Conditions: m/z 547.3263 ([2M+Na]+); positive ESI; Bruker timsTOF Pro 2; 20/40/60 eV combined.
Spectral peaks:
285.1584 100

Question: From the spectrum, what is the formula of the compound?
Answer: C15H22N2O2
